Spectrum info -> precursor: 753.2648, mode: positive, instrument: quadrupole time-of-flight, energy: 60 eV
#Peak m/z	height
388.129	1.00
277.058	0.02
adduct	[2M+Na]+
formula	C20H19N3O4
smiles	OC(=O)C1(C)CCN(C(=O)c2cc(-c3ccco3)nn2-c2ccccc2)C1
